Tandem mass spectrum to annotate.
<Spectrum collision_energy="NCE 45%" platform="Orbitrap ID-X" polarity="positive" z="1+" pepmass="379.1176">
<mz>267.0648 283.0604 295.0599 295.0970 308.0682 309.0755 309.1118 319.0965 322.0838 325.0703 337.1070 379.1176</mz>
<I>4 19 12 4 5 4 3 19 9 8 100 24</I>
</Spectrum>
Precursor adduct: [M+H]+. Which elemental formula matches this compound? C22H18O6. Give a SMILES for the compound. c12cc3c(c(O)c1c(=O)c(-c1ccc(OC(C)=O)cc1)co2)C=CC(C)(C)O3. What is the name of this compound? Alpinumisoflavone acetate.
